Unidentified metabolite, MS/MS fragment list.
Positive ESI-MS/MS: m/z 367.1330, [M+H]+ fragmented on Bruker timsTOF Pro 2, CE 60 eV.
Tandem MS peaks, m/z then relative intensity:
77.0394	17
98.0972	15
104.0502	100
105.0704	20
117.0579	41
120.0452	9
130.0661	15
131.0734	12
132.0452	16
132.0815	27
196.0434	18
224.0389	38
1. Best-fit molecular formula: C17H22N2O5S
2. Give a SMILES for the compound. S1(=O)(=O)CCCN1c1cccc(C(=O)NC2(C(=O)O)CCCCC2)c1
